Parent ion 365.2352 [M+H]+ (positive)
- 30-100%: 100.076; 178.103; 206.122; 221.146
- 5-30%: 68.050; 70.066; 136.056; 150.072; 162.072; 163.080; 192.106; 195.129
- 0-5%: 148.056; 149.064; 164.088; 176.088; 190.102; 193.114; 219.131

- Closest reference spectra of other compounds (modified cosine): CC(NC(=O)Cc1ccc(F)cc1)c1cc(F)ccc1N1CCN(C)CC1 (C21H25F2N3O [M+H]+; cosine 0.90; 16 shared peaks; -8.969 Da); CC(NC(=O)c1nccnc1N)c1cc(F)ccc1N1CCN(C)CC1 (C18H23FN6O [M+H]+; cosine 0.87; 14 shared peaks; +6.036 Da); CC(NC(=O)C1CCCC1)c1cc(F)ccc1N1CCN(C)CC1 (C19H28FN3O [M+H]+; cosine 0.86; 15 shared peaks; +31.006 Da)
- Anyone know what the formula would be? C19H29FN4O2
- Formula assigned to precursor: C19H30FN4O2+
- What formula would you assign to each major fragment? 221.146 C13H18FN2+, 178.103 C11H13FN+, 100.076 C5H10NO+
- Annotated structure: COC1CNC(C(=O)NC(C)c2cc(F)ccc2N2CCN(C)CC2)C1
- MS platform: Bruker timsTOF Pro 2
- Energy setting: 40 eV
- Collision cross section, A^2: 180.5
